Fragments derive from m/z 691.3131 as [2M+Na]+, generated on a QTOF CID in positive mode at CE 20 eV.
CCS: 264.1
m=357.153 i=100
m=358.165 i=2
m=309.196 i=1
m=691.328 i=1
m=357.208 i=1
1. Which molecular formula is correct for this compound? C14H21F3N4O2
